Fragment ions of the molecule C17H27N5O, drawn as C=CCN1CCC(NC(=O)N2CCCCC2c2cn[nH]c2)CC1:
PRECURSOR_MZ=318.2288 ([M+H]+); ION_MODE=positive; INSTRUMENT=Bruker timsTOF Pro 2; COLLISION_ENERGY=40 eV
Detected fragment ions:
over 30% at m/z 81.0449 [C4H5N2+]; 124.1129 [C8H14N+]; 167.1188 [C9H15N2O+]; 178.0982 [C9H12N3O+].
5 to 30% at m/z 80.0496 [C5H6N+]; 82.0653 [C5H8N+]; 96.0814 [C6H10N+]; 107.0611 [C6H7N2+]; 122.0978 [C8H12N+]; 125.0719 [C6H9N2O+]; 133.0769 [C8H9N2+]; 135.0557 [C7H7N2O+]; 135.0930 [C8H11N2+]; 141.1394 [C8H17N2+]; 150.1035 [C8H12N3+]; 152.1190 [C8H14N3+].
up to 5% at m/z 84.0808 [C5H10N+]; 94.0669 [C6H8N+]; 108.0810 [C7H10N+]; 121.0769 [C7H9N2+].
CCS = 178.5
